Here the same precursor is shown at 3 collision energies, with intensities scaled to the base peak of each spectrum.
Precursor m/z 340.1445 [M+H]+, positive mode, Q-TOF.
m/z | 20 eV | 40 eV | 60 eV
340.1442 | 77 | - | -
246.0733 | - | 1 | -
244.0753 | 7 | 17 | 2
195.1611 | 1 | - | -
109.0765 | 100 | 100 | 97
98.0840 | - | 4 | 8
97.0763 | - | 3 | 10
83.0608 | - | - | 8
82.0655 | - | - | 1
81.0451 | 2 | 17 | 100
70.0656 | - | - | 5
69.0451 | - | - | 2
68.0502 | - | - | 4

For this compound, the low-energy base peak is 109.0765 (C6H9N2+) and the high-energy base peak is 81.0451 (C4H5N2+).
{"fragments": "244.0753 C9H14N3O3S+; 109.0765 C6H9N2+; 81.0451 C4H5N2+", "formula": "C14H21N5O3S", "smiles": "CCn1ccnc1CN1CCN(S(=O)(=O)Cc2ccon2)CC1"}
